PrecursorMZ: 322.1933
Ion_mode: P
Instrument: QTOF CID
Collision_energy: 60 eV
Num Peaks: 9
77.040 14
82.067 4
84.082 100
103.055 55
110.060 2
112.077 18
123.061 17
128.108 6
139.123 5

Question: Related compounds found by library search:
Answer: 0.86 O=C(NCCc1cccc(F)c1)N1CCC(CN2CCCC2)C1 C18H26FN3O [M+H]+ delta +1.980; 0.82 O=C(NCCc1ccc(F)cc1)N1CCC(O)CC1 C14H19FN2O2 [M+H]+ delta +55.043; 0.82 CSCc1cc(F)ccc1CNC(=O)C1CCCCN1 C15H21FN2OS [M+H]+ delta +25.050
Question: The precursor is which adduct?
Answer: [M+H]+
Question: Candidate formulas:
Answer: C17H24FN3O2 (+2.4 ppm), C12H24F5N3O (+6.4 ppm), C14H28FN3O2S (-8.1 ppm); 17 CHNOPSFCl formulas within 10 ppm
Question: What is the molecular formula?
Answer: C17H24FN3O2
Question: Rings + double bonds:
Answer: 7
Question: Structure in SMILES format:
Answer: c1ccc(C(C)NC(=O)N2CCCC(C(=O)NCC)C2)cc1F
